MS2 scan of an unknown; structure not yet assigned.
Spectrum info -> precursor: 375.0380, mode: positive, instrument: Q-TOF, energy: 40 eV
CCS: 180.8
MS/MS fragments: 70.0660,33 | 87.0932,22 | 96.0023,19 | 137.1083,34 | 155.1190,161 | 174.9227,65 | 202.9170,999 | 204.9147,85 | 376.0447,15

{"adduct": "[M+H]+", "formula": "C14H19BrN2O3S", "smiles": "CC(CS(=O)(=O)c1ccc(Br)cc1)C(=O)N1CCC(N)C1", "name": "1-[(3S)-3-aminopyrrolidin-1-yl]-3-(4-bromobenzenesulfonyl)-2-methylpropan-1-one"}
